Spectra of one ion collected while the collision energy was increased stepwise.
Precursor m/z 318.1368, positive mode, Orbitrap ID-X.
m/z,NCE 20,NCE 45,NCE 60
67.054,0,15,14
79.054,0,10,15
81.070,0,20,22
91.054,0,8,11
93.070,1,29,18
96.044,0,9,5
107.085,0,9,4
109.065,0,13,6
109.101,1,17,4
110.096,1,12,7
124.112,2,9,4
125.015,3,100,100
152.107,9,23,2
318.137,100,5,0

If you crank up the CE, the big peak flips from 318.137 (C17H21ClN3O+) to 125.015 (C7H6Cl+).
ADDUCT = [M+H]+
FRAGMENTS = 125.015 C7H6Cl+, 110.096 C7H12N+, 109.101 C8H13+, 93.070 C7H9+, 91.054 C7H7+, 81.070 C6H9+, 79.054 C6H7+, 67.054 C5H7+
FORMULA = C17H20ClN3O
SMILES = n1oc(CC2CC3CCC(C2)N3)nc1Cc1ccc(Cl)cc1
